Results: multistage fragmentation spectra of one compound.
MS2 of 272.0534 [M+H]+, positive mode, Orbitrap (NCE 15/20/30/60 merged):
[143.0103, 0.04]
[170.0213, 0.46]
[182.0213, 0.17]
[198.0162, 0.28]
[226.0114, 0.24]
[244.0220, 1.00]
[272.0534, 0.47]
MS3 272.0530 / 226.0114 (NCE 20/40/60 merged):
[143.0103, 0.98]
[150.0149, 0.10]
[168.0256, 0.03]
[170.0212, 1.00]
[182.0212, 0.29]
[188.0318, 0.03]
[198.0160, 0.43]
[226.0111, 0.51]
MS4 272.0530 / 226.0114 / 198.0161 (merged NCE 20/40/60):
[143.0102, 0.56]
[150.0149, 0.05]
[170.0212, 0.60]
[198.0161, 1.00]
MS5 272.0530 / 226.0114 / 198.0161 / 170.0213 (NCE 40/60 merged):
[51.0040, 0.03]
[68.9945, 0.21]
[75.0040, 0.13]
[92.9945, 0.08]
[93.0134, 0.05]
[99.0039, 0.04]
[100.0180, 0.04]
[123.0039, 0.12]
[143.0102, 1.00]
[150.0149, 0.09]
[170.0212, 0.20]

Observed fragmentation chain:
C12H9F3NO3+, minus C2H6O gives C10H3F3NO2+, minus CO gives C9H3F3NO+, minus CO gives C8H3F3N+
Question: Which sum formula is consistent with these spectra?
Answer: C12H8F3NO3
Question: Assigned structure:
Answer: CCOC(=O)c1c[nH]c2c(F)c(F)c(F)cc2c1=O
